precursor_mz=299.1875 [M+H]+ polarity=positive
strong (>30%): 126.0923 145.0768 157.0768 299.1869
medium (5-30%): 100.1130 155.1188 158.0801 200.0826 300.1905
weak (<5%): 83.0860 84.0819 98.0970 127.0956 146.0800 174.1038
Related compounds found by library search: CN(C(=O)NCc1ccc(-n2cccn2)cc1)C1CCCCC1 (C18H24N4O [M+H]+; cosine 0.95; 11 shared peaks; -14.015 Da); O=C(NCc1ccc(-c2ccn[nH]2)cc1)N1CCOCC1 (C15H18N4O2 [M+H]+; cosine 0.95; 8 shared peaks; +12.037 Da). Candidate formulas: C17H22N4O (+2.9 ppm), C9H26N6O3S (+5.1 ppm), C13H28ClFN2O2 (-7.1 ppm), C10H19FN10 (+8.1 ppm); 16 CHNOPSFCl formulas within 10 ppm. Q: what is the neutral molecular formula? C17H22N4O. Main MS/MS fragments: 157.0768 C10H9N2+; 155.1188 C8H15N2O+; 145.0768 C9H9N2+; 126.0923 C7H12NO+; 100.1130 C6H14N+. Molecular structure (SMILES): CC1(C)CCCN1C(=O)NCc1ccc(-n2cccn2)cc1. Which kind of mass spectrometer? Bruker timsTOF Pro 2. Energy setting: 20 eV. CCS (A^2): 177.1.
